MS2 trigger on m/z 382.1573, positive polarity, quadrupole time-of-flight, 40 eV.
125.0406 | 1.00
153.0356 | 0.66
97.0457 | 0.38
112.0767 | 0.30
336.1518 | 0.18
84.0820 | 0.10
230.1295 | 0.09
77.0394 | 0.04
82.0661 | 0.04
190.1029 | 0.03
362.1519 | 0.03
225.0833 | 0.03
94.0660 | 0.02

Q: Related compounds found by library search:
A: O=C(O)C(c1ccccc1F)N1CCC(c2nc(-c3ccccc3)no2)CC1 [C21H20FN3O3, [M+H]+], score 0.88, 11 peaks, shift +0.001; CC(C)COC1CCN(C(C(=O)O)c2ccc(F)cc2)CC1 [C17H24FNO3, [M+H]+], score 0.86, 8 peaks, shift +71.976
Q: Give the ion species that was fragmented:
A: [M+H]+
Q: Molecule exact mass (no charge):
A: 381.1489
Q: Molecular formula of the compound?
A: C21H20FN3O3
Q: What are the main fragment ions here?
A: 153.0356 C8H6FO2+, 125.0406 C7H6FO+, 97.0457 C6H6F+
Q: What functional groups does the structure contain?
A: carboxylic acid, tertiary amine, benzene ring, piperidine, aryl fluoride
Q: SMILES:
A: O=C(O)C(c1ccc(F)cc1)N1CCC(c2nc(-c3ccccc3)no2)CC1
